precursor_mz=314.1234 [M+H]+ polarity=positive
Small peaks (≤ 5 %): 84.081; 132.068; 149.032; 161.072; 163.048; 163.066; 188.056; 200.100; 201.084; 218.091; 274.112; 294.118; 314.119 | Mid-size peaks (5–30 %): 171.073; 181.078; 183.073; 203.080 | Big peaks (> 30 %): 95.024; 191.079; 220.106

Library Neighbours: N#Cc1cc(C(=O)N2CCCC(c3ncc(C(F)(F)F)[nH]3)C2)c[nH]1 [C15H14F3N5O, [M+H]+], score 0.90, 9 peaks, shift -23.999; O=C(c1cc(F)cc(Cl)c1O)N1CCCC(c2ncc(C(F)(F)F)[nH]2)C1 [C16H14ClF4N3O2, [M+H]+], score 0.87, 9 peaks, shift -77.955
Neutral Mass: 313.1150
Formula: C13H14F3N5O
Diagnostic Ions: 84.081 = tetrahydropyridinium (piperidine type)
Groups: amide, piperidine, imidazole, pyrazole, trifluoromethyl
Smiles: O=C(c1cc[nH]n1)N1CCCC(c2ncc(C(F)(F)F)[nH]2)C1
Instrument: Bruker timsTOF Pro 2
Collision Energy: 40 eV
Ccs: 164.4
